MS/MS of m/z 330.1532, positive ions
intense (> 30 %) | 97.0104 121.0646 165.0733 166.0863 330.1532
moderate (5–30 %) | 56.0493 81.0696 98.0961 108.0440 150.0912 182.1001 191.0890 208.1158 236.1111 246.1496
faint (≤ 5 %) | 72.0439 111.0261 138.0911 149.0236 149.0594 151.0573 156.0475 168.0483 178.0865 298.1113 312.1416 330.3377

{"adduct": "[M+H]+", "formula": "C19H23NO2S", "smiles": "CC(Oc1ccccc1)C(=O)NCC1(c2ccsc2)CCCC1", "instrument": "Orbitrap ID-X", "collision_energy": "20% (normalized)"}
